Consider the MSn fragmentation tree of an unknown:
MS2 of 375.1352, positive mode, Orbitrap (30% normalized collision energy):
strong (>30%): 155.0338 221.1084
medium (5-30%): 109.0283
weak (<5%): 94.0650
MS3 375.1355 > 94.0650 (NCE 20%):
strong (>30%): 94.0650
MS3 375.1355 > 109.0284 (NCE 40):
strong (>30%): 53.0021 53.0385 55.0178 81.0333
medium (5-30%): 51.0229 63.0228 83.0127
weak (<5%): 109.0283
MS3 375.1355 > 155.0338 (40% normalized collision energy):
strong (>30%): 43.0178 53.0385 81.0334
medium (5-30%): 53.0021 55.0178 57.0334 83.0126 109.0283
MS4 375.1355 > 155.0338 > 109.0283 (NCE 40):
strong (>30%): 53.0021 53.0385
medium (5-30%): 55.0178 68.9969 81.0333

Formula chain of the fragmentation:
C19H20FN2O5+ -(C13H12FNO5)-> C6H8N+
C19H20FN2O5+ -(C13H15FN2O3)-> C6H5O2+
C19H20FN2O5+ -(C12H13FN2O)-> C7H7O4+ -(CH2O2)-> C6H5O2+
Q: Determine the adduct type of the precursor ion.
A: [M+H]+
Q: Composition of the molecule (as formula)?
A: C19H19FN2O5
Q: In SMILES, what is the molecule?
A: O=c1cc(CO)oc(CN2CCC(c3noc4cc(F)ccc34)CC2)c1O
